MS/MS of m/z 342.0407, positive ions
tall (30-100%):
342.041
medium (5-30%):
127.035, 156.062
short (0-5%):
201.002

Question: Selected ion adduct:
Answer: [M+H]+
Question: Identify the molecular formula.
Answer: C14H14BrF2N3
Question: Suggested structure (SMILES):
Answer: Fc1ccc(CN2CC(Cn3cc(Br)cn3)C2)cc1F
Question: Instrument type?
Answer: Orbitrap ID-X
Question: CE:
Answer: 20% (normalized)
